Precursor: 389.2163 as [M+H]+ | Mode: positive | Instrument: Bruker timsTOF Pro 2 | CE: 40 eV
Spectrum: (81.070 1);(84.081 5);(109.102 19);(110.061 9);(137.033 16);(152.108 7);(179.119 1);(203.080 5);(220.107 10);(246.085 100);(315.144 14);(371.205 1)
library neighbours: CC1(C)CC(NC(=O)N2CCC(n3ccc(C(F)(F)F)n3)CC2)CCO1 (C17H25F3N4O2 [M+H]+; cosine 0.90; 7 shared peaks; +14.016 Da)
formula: C18H27F3N4O2
precursor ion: C18H28F3N4O2+
fragments: 315.144 C14H18F3N4O+, 246.085 C10H11F3N3O+, 220.107 C9H13F3N3+, 203.080 C9H10F3N2+, 152.108 C9H14NO+, 137.033 C4H4F3N2+, 109.102 C8H13+, 84.081 C5H10N+
smiles: CC1(C)CC(NC(=O)N2CCC(n3ccc(C(F)(F)F)n3)CC2)C(C)(C)O1
